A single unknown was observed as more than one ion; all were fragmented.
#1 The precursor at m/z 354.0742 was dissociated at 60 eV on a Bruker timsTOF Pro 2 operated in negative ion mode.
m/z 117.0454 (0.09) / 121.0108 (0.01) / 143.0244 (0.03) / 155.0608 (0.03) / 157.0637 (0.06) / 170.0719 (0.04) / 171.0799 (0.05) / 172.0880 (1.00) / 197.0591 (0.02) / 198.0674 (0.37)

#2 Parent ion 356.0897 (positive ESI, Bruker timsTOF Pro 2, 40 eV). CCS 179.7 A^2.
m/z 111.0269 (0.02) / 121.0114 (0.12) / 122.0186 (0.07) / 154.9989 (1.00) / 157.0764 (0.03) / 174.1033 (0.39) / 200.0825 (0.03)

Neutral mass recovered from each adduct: 355.0815 from 354.0742 as [M-H]-; 355.0824 from 356.0897 as [M+H]+.
Formula: C18H17N3OS2
Fragments: from the [M-H]- precursor, 198.0674 C11H8N3O-; 172.0880 C10H10N3-; 170.0719 C10H8N3-
Smiles: Cc1c[nH]c(-c2ccccc2NC(=O)C2SCCc3sccc32)n1
